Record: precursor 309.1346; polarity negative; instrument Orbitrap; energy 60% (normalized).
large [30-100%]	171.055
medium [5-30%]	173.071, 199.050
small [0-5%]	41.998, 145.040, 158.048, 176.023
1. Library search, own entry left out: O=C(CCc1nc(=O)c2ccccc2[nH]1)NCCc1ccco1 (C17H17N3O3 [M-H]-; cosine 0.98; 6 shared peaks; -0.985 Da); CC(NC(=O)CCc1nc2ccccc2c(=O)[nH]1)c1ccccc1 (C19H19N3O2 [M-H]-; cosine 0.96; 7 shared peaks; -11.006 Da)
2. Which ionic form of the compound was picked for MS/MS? [M-H]-
3. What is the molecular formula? C17H18N4O2
4. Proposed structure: c1ccc(CNC(=O)CCc2nc(=O)c3ccccc3[nH]2)n1C
